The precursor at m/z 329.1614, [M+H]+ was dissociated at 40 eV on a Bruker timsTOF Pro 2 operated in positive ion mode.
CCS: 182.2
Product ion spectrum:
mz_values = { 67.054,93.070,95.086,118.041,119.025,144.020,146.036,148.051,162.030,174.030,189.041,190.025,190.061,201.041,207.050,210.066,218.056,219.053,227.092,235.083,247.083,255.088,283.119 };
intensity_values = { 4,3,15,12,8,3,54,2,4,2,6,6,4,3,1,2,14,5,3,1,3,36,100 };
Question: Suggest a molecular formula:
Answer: C17H20N4O3
Question: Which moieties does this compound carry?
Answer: ester, amide, pyrrolidine, pyrazole, pyrimidine
Question: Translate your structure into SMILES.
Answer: CCOC(=O)c1cnn2c(C(=O)N3CCC4(CCC4)C3)ccnc12
Question: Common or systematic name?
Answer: ethyl 7-{6-azaspiro[3.4]octane-6-carbonyl}pyrazolo[1,5-a]pyrimidine-3-carboxylate
